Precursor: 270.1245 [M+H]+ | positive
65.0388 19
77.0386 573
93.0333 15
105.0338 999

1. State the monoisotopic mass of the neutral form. 269.1164
2. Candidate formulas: C15H15N3O2 (+3.0 ppm), C13H20NO3P (-3.2 ppm), C7H19N5O4S (+5.4 ppm); 18 CHNOPSFCl formulas within 10 ppm
3. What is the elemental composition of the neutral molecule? C15H15N3O2
4. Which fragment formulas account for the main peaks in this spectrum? 105.0338 C7H5O+; 77.0386 C6H5+
5. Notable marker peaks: 105.0338 = benzoyl; 77.0386 = phenyl
6. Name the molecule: 2-benzoyl-1-(3-methyl-1,2,4-oxadiazol-5-yl)-2-azabicyclo[2.1.1]hexane
7. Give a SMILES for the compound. Cc1noc(C23CC(CN2C(=O)c2ccccc2)C3)n1
8. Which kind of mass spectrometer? Bruker timsTOF Pro 2
9. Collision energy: 40 eV
10. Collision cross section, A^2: 158.0
